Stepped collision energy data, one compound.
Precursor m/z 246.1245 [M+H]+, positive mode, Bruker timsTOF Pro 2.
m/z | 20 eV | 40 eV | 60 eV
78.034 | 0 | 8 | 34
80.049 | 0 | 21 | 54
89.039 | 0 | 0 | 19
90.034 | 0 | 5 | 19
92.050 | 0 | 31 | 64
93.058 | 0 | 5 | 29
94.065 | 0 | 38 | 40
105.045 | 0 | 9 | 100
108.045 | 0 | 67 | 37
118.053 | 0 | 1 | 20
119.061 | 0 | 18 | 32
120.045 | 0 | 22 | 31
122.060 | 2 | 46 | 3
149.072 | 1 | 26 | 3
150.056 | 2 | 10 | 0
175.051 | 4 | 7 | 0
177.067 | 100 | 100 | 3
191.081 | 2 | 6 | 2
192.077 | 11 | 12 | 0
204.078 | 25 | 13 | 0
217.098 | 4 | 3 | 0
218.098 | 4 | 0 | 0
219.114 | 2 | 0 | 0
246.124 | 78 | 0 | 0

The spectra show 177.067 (C9H9N2O2+) as the strongest signal at low energy, with 105.045 (C6H5N2+) taking its place at high energy.
What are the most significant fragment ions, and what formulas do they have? 204.078 C10H10N3O2+; 192.077 C9H10N3O2+; 177.067 C9H9N2O2+; 149.072 C8H9N2O+; 119.061 C7H7N2+; 118.053 C7H6N2+; 105.045 C6H5N2+; 80.049 C5H6N+
What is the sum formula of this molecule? C13H15N3O2
In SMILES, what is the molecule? c1c(C)nc2onc(C)c2c1C(=O)N1CCCC1
